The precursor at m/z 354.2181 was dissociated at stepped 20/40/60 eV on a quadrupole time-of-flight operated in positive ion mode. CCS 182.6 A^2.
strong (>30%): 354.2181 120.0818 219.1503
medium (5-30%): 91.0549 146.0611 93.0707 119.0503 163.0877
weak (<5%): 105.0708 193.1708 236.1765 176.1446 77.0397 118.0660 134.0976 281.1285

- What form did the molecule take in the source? [M+H]+
- Formulas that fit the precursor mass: C21H27N3O2 (+1.4 ppm), C11H25F2N9O2 (+2.5 ppm), C11H28FN9OS (-3.8 ppm); 32 CHNOPSFCl formulas within 10 ppm
- Suggest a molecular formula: C21H27N3O2
- Fragment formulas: 219.1503 C13H19N2O+; 120.0818 C8H10N+; 91.0549 C7H7+
- Double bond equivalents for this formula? 10
- Tentative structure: CC(C)N(C)Cc1ccccc1CNC(=O)NC1COc2ccccc21
